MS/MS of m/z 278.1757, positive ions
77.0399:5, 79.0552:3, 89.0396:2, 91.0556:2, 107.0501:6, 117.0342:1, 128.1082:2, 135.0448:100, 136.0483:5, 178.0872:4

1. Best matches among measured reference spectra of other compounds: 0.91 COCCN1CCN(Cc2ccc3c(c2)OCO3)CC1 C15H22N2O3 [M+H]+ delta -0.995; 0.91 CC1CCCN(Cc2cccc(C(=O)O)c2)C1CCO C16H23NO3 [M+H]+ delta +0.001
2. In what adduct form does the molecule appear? [M+H]+
3. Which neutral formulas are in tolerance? C16H23NO3 (+2.3 ppm), C14H20FN5 (-6.7 ppm), C9H20FN7O2 (+7.8 ppm); 9 CHNOPSFCl formulas within 10 ppm
4. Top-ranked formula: C16H23NO3
5. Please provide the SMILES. CC(C)C1CN(Cc2cccc(C(=O)O)c2)CCCO1
6. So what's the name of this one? 3-{[2-(propan-2-yl)-1,4-oxazepan-4-yl]methyl}benzoic acid
7. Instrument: Bruker timsTOF Pro 2
8. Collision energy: 40 eV
9. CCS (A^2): 168.1
